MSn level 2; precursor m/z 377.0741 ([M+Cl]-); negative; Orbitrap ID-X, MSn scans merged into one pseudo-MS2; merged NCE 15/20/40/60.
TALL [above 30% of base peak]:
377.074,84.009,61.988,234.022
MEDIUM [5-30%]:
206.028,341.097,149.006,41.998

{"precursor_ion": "C18H18ClN2O3S-", "fragments": "341.097 C18H17N2O3S-; 234.022 C11H8NO3S-; 206.028 C10H8NO2S-; 149.006 C8H5OS-; 84.009 C3H2NO2-; 41.998 CNO-", "formula": "C18H18N2O3S", "rdbe": "11", "groups": "alcohol, urea, benzene ring, furan, thiophene", "smiles": "Cc1ccccc1NC(=O)NCC(O)c1ccc(-c2ccco2)s1"}
